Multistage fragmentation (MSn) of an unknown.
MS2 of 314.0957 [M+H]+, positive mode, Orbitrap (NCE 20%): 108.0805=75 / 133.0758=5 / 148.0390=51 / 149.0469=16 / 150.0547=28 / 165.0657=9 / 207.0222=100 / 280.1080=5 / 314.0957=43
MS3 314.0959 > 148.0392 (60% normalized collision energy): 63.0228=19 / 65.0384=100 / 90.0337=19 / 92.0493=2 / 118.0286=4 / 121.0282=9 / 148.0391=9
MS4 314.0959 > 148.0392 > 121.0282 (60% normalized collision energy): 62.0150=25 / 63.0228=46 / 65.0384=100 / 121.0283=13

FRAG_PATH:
C16H16N3O2S+ -(C8H10N2S)-> C8H6NO2+ -(CHN)-> C7H5O2+
Question: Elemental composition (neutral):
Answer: C16H15N3O2S
Question: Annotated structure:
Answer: Cc1cccc(NC(=S)NN=Cc2ccc3c(c2)OCO3)c1
